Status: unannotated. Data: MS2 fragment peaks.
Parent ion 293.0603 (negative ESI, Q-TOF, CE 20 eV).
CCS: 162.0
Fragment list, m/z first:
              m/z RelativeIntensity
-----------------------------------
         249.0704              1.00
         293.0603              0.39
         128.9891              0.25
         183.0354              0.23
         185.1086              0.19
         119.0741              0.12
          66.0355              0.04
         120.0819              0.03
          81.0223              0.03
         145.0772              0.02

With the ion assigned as [M-H]-, the free molecule has mass 293.0603 + 1.0073 = 294.0676.
Formula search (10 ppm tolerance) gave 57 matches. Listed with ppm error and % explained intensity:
C7H13F3N2O7 +0.3 ppm, 64%
C11H8F2N6O2 -0.4 ppm, 54%
C13H14N2O4S +0.5 ppm, 86%
Best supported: C13H14N2O4S, mass error +0.5 ppm, RDBE 8.
How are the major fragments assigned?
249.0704 C12H13N2O2S-, loss of carbon dioxide (CO2)
183.0354 C8H9NO2S-, loss of C5H4NO2
128.9891 C4H3NO2S-, loss of C9H10NO2
120.0819 C8H10N-, loss of C5H3NO4S
119.0741 C8H9N-, loss of C5H4NO4S
81.0223 C4H3NO-, loss of C9H10NO3S
66.0355 C4H4N-, loss of C9H9NO4S
Record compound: 4-[(3-ethylphenyl)sulfamoyl]-1H-pyrrole-2-carboxylic acid [C13H14N2O4S] CCc1cccc(NS(=O)(=O)c2c[nH]c(C(=O)O)c2)c1
